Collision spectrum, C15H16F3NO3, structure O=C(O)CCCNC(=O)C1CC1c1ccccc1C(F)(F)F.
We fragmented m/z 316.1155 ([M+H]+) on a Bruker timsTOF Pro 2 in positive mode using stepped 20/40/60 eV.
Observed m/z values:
115.0547 14 C9H7+
144.0576 29
145.0454 20
165.0515 22 C10H7F2+
193.0468 61
195.0423 20 C11H6F3+
213.0533 100 C11H8F3O+
CCS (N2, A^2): 164.1
